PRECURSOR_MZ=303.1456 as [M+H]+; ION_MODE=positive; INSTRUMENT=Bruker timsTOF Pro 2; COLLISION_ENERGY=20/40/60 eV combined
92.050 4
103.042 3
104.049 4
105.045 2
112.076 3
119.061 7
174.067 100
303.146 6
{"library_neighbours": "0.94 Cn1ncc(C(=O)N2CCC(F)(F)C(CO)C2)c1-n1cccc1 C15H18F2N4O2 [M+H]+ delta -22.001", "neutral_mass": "302.1379", "formula": "C15H18N4O3", "fragments": "174.067 C9H8N3O+; 92.050 C6H6N+", "name": "3-[1-methyl-5-(1H-pyrrol-1-yl)-1H-pyrazole-4-amido]cyclopentane-1-carboxylic acid", "smiles": "Cn1ncc(C(=O)NC2CCC(C(=O)O)C2)c1-n1cccc1"}
